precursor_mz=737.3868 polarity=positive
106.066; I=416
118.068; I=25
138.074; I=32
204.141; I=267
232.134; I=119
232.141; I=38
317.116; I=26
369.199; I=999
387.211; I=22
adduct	[2M+H]+
formula	C19H26F2N2O3
fragments	369.199 C19H27F2N2O3+, 232.134 C14H18NO2+, 138.074 C5H10F2NO+
smiles	CC(C)(C)CC(=O)Nc1ccc(CC(=O)N2CCOCC(F)(F)C2)cc1
instrument	Bruker timsTOF Pro 2
collision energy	stepped 20/40/60 eV
ccs	275.0
